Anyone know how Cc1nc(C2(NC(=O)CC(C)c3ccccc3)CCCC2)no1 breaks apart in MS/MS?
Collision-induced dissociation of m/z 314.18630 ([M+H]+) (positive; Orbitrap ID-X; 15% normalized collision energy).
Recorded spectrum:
<moz>84.08072 105.06988 109.07604 151.08664 164.10713 168.11325 230.15430 314.18674</moz>
<int>138 92 44 289 59 1000 35 237</int>
